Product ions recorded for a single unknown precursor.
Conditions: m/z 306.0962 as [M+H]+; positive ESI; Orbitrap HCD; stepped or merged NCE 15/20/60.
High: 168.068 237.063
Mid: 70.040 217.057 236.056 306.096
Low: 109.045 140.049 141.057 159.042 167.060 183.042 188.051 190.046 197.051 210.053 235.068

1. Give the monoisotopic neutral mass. 305.0888
2. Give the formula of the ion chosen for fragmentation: C14H11F3N5+
3. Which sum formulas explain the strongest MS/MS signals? 237.063 C12H8F3N2+, 236.056 C12H7F3N2+, 217.057 C12H7F2N2+, 190.046 C11H6F2N+, 70.040 C2H4N3+
4. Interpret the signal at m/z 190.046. C11H6F2N+
5. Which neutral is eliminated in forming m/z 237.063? C2H3N3
6. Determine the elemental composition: C14H10F3N5
7. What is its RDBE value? 11
8. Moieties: benzene ring, trifluoromethyl
9. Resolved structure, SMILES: FC(F)(F)c1cccc(-n2cccc2C=Nn2cnnc2)c1
